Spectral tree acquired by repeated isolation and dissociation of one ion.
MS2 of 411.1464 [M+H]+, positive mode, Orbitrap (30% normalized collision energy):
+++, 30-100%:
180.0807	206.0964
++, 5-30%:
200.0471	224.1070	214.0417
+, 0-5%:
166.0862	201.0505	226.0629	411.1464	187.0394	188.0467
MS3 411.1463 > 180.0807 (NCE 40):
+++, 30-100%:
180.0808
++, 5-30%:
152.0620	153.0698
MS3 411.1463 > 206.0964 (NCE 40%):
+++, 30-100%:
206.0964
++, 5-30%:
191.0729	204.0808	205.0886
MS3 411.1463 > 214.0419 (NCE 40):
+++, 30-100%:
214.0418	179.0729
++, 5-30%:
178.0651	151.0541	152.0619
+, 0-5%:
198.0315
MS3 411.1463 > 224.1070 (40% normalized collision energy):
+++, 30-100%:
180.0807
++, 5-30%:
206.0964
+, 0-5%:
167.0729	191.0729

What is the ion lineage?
C23H24ClN2O3+ -(C10H14ClNO3)-> C13H10N+
C23H24ClN2O3+ -(C8H12ClNO3)-> C15H12N+
C23H24ClN2O3+ -(C8H10ClNO2)-> C15H14NO+
Chemical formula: C23H23ClN2O3
Translate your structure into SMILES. COc1cc(NCC(O)Cn2c3ccccc3c3ccccc32)c(OC)cc1Cl
